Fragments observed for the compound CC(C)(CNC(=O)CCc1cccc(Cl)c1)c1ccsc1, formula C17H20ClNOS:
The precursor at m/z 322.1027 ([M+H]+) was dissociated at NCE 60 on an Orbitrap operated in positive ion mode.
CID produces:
-----
55.0539: I = 0.18 (C4H7+)
72.0804: I = 0.08 (C4H10N+)
97.0102: I = 1.00
103.0538: I = 0.21 (C8H7+)
111.0259: I = 0.10 (C6H7S+)
125.0148: I = 0.07 (C7H6Cl+)
139.0305: I = 0.57 (C8H8Cl+)
139.0571: I = 0.31 (C8H11S+)
-----
